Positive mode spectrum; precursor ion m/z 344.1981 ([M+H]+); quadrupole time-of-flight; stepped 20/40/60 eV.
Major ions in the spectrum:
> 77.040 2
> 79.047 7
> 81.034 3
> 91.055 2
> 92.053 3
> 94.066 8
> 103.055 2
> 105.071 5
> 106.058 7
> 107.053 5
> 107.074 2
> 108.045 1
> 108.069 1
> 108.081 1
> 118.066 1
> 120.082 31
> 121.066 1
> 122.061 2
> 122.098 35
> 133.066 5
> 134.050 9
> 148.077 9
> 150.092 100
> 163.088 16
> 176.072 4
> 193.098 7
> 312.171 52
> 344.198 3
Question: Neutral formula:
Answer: C19H25N3O3
Question: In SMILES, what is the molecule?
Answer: O=C(NC(CC)c1ccncc1)N1CCCC1c1ccc(COC)o1
